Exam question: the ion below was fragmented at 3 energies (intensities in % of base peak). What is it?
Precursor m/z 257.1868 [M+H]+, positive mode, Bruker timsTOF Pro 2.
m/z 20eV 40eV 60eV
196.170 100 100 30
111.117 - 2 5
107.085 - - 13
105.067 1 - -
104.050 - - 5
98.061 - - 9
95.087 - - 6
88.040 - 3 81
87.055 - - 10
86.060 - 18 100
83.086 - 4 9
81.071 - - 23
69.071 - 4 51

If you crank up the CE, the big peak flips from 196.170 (C12H22NO+) to 86.060 (C4H8NO+).
Question: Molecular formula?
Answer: C13H24N2O3
Question: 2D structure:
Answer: CC1(C)CCC(CC(=O)NCCOC(N)=O)CC1
